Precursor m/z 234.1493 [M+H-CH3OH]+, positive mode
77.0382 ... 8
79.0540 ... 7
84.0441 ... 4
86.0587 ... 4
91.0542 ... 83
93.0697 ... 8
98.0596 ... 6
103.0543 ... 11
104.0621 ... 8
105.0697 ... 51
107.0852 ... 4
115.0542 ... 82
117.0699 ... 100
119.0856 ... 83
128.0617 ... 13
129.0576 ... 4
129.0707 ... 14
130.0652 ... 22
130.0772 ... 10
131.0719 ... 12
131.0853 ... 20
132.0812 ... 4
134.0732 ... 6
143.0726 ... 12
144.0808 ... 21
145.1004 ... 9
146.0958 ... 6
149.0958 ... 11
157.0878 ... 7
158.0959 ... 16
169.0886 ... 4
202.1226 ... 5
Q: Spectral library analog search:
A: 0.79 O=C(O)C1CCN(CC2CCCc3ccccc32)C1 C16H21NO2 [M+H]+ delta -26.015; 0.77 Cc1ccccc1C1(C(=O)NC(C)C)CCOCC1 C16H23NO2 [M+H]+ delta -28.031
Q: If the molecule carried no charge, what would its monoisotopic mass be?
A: 265.1678
Q: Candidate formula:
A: C15H23NO3
Q: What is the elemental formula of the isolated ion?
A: C14H20NO2+
Q: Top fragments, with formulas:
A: 119.0856 C9H11+, 117.0699 C9H9+, 115.0542 C9H7+, 105.0697 C8H9+, 91.0542 C7H7+
Q: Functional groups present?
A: methoxy, tertiary amine, benzene ring, morpholine
Q: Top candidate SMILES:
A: COC(CN1CCOC(c2ccccc2C)C1)OC
Q: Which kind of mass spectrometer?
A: Bruker timsTOF Pro 2
Q: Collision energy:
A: 40 eV
Q: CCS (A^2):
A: 152.2
